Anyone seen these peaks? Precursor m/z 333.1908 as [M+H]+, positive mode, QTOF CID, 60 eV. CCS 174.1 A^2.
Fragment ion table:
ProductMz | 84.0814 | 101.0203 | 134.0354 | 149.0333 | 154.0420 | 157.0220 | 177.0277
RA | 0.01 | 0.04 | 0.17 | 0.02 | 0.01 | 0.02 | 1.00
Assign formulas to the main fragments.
177.0277 C6H4F3N2O+; 134.0354 C6H4N3O+
Note: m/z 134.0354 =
C6H4N3O+
The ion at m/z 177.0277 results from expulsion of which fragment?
C9H20N2
Chemical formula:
C15H23F3N4O
Double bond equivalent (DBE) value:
5
Suggested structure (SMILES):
CC(C)C(CNC(=O)c1cn(C)nc1C(F)(F)F)N1CCCC1
